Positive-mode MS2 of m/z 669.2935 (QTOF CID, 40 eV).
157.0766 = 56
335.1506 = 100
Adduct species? [2M+H]+
MolecularFormula: C19H18N4O2
What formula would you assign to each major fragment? 335.1506 C19H19N4O2+; 157.0766 C10H9N2+
Give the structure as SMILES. Cc1cccc(NC(=O)C(=O)NCc2cccc(-n3cccn3)c2)c1
